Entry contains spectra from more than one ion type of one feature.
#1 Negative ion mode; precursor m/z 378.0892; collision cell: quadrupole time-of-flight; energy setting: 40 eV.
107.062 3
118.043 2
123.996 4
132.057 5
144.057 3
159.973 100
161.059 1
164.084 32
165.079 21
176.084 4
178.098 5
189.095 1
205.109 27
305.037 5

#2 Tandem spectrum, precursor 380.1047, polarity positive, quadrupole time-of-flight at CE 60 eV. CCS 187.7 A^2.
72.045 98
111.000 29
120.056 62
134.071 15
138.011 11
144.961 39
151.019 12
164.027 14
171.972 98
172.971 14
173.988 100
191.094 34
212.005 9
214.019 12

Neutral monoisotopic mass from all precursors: 379.0965 from 378.0892 as [M-H]-, 379.0974 from 380.1047 as [M+H]+.
- Empirical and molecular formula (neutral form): C17H19Cl2N5O
- Product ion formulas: from the [M+H]+ precursor, 173.988 C7H6Cl2N+, 171.972 C7H4Cl2N+, 144.961 C6H3Cl2+, 120.056 C6H6N3+, 72.045 C3H6NO+
- Putative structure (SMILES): CN(C)C(=O)c1ccc(NC2CCN(c3ccc(Cl)cc3Cl)C2)nn1
